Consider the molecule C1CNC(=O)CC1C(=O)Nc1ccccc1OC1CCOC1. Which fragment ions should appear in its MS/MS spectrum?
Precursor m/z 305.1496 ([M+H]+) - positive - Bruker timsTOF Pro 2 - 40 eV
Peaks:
69.0336 (29), 70.0656 (141), 71.0494 (134), 80.0495 (34), 98.0604 (754), 108.0443 (54), 110.0604 (226), 120.0449 (26), 126.0554 (999), 134.0597 (44), 162.0915 (106), 180.1021 (61), 189.1013 (20), 217.0974 (69), 218.0818 (37)
